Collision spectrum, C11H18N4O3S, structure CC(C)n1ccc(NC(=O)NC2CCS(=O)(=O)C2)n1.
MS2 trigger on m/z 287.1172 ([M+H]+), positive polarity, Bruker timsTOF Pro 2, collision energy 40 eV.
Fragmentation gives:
mz 82.0404 abund 5 = C3H4N3+
mz 84.0560 abund 12 = C3H6N3+
mz 110.0352 abund 100 = C4H4N3O+
mz 119.0163 abund 4 = C4H7O2S+
mz 126.1026 abund 3 = C6H12N3+
mz 136.0430 abund 18 = C4H10NO2S+
mz 152.0822 abund 9 = C7H10N3O+
